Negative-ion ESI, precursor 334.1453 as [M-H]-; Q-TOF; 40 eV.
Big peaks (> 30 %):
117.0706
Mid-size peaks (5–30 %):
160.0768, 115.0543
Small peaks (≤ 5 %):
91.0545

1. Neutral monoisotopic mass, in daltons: 335.1521
2. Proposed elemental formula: C21H21NO3
3. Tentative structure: O=C(O)C1CN(C(=O)c2ccc3c(c2)CCC3)CC1c1ccccc1
